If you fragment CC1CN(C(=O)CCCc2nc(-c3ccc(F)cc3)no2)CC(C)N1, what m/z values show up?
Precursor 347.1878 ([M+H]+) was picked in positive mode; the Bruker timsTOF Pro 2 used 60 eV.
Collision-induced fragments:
|m/z (Th)|intensity|label|
|:-:|:-:|:-:|
|191.060|5||
|183.150|6|C10H19N2O+|
|174.036|6|C10H5FNO+|
|163.031|13|C8H4FN2O+|
|151.067|6|C8H8FN2+|
|137.052|100|C7H6FN2+|
|135.035|5|C7H4FN2+|
|126.092|5|C7H12NO+|
|115.124|48|C6H15N2+|
|113.108|27|C6H13N2+|
|98.097|40|C6H12N+|
|95.030|31|C6H4F+|
|91.055|5||
|84.045|9|C4H6NO+|
|75.023|7|C6H3+|
|70.065|6|C4H8N+|
Collision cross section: 175.3
